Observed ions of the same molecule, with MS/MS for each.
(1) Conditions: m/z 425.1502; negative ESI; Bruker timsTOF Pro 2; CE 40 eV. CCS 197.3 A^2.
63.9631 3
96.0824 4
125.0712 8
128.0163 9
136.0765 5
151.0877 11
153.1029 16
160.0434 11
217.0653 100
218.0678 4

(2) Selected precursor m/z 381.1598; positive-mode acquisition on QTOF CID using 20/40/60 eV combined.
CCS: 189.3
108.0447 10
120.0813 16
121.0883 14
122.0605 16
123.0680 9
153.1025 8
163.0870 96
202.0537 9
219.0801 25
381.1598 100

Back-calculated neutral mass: 380.1520 from 425.1502 as [M+HCOO]-, 380.1525 from 381.1598 as [M+H]+.
formula: C17H24N4O4S
fragments: from the [M+H]+ precursor, 163.0870 C9H11N2O+, 122.0605 C7H8NO+, 121.0883 C8H11N+, 120.0813 C8H10N+, 108.0447 C6H6NO+
smiles: C(NC(=O)N1CC2(C1)C(C(=O)NC)CCS2(=O)=O)c1ccncc1CC
